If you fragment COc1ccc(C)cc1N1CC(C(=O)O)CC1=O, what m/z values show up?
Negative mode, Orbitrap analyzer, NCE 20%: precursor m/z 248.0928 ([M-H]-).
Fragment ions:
m/z 99.009 961 C4H3O3- / 121.053 49 C7H7NO- / 180.077 75 / 204.102 999 C12H14NO2- / 218.082 89 C12H12NO3- / 248.092 645 C13H14NO4-.
